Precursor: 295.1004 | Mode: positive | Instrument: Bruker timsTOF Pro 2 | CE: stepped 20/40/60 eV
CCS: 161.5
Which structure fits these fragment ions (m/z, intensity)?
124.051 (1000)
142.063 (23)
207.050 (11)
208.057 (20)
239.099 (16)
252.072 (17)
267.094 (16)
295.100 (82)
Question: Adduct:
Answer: [M+H]+
Question: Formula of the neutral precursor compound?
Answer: C13H12F2N4O2
Question: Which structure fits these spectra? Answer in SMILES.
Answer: Cc1c(C(=O)N2CCOc3c2ccc(F)c3F)nnn1C
